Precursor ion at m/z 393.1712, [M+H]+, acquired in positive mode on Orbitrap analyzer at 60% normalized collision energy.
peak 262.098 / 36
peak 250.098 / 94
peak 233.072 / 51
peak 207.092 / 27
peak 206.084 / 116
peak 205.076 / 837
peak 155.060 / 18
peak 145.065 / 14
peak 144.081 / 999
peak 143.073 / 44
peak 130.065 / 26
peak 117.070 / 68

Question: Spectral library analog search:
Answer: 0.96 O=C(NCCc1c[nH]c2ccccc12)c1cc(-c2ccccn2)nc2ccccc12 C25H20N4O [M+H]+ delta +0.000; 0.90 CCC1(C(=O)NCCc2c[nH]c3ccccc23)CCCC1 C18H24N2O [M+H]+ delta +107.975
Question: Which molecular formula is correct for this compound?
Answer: C25H20N4O
Question: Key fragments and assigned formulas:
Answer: 206.084 C14H10N2+; 205.076 C14H9N2+; 144.081 C10H10N+
Question: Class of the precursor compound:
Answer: Quinoline carboxamides
Question: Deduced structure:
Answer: c1ccc2[nH]cc(CCNC(=O)c3cc(-c4cccnc4)nc4ccccc34)c2c1
